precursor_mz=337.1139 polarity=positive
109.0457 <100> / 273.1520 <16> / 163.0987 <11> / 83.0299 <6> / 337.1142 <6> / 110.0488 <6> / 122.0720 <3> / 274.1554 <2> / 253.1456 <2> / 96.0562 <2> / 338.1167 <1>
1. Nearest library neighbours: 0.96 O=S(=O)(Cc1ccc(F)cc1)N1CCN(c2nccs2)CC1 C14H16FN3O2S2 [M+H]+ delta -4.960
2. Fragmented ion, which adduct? [M+H]+
3. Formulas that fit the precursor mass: C15H17FN4O2S (+3.0 ppm), C13H19F2N2O4P (+4.7 ppm), C11H23ClF2N2O3S (-5.9 ppm); 82 CHNOPSFCl formulas within 10 ppm
4. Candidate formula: C15H17FN4O2S
5. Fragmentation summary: 109.0457 C7H6F+
6. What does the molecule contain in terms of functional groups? sulfonamide, benzene ring, piperazine, pyrimidine, aryl fluoride
7. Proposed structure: O=S(=O)(Cc1ccc(F)cc1)N1CCN(c2ncccn2)CC1
8. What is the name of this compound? 2-{4-[(4-fluorophenyl)methanesulfonyl]piperazin-1-yl}pyrimidine
9. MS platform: Bruker timsTOF Pro 2
10. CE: 20/40/60 eV combined
11. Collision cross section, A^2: 170.5
